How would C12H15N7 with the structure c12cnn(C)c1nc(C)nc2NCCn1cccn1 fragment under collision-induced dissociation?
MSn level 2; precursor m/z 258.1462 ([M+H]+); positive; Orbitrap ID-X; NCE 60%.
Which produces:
42.034 = 2
44.049 = 7
68.049 = 2
93.044 = 3
95.060 = 3
106.040 = 3
120.055 = 6
122.071 = 6
123.066 = 5
134.059 = 3
147.066 = 100
149.082 = 7
163.098 = 7
190.109 = 66
